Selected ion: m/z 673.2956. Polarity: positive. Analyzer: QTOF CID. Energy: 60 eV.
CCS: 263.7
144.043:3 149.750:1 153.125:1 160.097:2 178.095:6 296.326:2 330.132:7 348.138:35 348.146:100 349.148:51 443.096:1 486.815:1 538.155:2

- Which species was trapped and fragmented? [2M+Na]+
- Write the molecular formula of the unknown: C17H19N5O2
- Ring/double-bond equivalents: 11
- Give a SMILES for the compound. NC(=O)C1CCCN1C(=O)c1ccc(-c2nc(C3CC3)n[nH]2)cc1
- What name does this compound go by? (2R)-1-[4-(3-cyclopropyl-1H-1,2,4-triazol-5-yl)benzoyl]pyrrolidine-2-carboxamide
